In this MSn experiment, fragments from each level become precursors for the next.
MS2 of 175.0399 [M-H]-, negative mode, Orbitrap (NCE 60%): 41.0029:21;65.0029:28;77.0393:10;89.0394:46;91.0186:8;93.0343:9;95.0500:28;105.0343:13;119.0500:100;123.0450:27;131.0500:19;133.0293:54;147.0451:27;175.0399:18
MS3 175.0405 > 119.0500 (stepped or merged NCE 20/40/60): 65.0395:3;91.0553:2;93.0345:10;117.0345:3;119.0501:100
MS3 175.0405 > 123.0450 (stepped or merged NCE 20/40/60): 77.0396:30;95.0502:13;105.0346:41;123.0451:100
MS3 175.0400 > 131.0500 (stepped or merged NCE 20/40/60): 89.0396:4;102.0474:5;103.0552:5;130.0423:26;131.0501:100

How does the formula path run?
C10H7O3- -(C2O2)-> C8H7O-
C10H7O3- -(C3O)-> C7H7O2-
C10H7O3- -(CO2)-> C9H7O-
1. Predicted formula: C10H8O3
2. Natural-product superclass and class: Shikimates and Phenylpropanoids / Coumarins / Simple coumarins
3. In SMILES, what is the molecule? Cc1cc(=O)oc2cc(O)ccc12
4. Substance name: 4-methylumbelliferone
